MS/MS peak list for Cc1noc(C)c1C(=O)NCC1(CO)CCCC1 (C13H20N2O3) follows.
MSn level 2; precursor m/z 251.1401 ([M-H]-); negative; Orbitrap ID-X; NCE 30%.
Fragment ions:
DOMINANT (above 30% of base peak): 96.045 / 97.065 / 154.086 / 251.138 | INTERMEDIATE (5-30%): 139.050 / 164.107 / 194.117 / 249.123
